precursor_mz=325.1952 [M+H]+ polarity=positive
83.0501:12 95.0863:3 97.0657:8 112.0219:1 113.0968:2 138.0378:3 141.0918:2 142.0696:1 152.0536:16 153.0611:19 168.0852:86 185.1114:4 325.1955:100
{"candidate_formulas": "C25H24 (+0.4 ppm), C17H28N2O2S (+2.4 ppm), C16H33ClO2S (-3.3 ppm), C14H26F2N2O4 (+5.7 ppm); 27 CHNOPSFCl formulas within 10 ppm", "formula": "C17H28N2O2S", "precursor_ion": "C17H29N2O2S+", "fragments": "168.0852 C9H14NS+; 153.0611 C8H11NS+; 152.0536 C8H10NS+", "smiles": "CC(NC(=O)C(C)C1CCOCC1)c1nc(C(C)(C)C)cs1", "instrument": "Bruker timsTOF Pro 2", "collision_energy": "stepped 20/40/60 eV", "ccs": "177.7"}
